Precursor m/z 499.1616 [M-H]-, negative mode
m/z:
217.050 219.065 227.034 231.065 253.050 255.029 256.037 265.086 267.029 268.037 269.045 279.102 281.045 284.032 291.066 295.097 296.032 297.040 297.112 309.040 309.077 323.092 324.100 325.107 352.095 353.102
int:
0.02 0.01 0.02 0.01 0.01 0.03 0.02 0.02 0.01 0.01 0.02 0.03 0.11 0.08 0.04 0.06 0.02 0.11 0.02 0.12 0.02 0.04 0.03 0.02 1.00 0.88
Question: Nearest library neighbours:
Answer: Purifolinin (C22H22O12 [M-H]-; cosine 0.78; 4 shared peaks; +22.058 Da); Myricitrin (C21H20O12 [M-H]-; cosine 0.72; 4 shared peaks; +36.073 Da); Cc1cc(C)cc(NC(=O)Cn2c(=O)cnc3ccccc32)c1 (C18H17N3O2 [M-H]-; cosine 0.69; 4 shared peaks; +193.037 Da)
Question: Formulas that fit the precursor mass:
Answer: C26H28O10 (+1.3 ppm), C22H33ClF3O5P (-3.5 ppm), C24H31ClF2N2O3S (-4.6 ppm); 206 CHNOPSFCl formulas within 5 ppm
Question: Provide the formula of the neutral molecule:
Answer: C26H28O10
Question: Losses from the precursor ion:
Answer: C6H10O4 (an anhydro-deoxyhexose) to 353.102
Question: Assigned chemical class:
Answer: Phenylpropanoids and polyketides > Flavonoids
Question: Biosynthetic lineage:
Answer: Shikimates and Phenylpropanoids > Flavonoids
Question: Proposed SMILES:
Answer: CC(C)=CCc1c(O)cc(O)c2c(=O)c(OC3OC(C)C(O)C(O)C3O)c(-c3ccc(O)cc3)oc12
Question: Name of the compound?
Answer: Baohuoside II
Question: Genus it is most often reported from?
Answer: Epimedium
Question: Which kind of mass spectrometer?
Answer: Orbitrap ID-X
Question: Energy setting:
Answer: 45% (normalized)
